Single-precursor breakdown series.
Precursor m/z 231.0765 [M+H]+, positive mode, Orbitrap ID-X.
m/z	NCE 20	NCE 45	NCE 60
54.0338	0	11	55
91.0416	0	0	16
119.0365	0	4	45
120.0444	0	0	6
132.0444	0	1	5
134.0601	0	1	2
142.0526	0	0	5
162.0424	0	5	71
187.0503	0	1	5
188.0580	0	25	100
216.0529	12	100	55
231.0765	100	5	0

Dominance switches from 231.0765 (C12H11N2O3+) to 188.0580 (C10H8N2O2+) across the collision energy range.
Question: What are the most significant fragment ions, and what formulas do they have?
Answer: 216.0529 C11H8N2O3+, 188.0580 C10H8N2O2+
Question: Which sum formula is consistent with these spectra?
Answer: C12H10N2O3
Question: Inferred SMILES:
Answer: COc1ccccc1-c1ncc(C(=O)O)cn1
